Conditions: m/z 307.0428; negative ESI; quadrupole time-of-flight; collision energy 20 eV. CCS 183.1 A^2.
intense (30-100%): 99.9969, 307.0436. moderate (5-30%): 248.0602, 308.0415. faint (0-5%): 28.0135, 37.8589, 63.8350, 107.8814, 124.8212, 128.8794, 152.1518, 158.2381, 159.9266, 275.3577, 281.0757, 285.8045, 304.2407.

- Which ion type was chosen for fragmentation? [M-H]-
- Provide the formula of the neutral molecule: C13H13ClN4OS
- PRECURSOR_FORMULA: C13H12ClN4OS-
- Top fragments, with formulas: 99.9969 C2H2N3S-
- Give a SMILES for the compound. O=C(Nc1nncs1)NC(c1ccc(Cl)cc1)C1CC1
